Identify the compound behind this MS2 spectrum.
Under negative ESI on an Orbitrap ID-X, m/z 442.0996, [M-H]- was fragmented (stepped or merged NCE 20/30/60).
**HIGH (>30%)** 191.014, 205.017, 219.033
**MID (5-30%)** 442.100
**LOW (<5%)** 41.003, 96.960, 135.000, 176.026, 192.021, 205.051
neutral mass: 443.1070
precursor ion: C22H21ClN3O3S-
fragments: 219.033 C11H8ClN2O-, 205.017 C10H6ClN2O-
formula: C22H22ClN3O3S
rdbe: 13
groups: sulfonamide, benzene ring, aryl chloride
smiles: O=c1ccc(-c2ccc(Cl)cc2)nn1CCNS(=O)(=O)c1ccc2c(c1)CCCC2
